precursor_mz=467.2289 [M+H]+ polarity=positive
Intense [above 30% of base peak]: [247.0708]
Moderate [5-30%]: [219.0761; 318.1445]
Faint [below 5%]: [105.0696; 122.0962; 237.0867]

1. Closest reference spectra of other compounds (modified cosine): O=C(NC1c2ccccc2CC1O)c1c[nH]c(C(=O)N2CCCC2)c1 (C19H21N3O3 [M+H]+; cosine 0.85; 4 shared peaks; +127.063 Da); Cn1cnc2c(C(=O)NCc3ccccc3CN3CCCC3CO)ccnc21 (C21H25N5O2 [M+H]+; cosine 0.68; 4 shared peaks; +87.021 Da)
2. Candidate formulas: C25H30N4O5 (0.0 ppm), C23H32F2N4O2S (+0.5 ppm), C22H31FN4O6 (-2.4 ppm), C15H31FN10O4S (-3.9 ppm); 93 CHNOPSFCl formulas within 5 ppm
3. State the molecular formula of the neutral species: C25H30N4O5
4. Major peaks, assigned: 318.1445 C16H20N3O4+; 247.0708 C12H11N2O4+; 219.0761 C11H11N2O3+
5. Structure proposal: COc1cc2ncn(CC(=O)NC(C(=O)NCCc3ccccc3)C(C)C)c(=O)c2cc1OC
6. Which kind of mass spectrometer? Orbitrap ID-X
7. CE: NCE 30
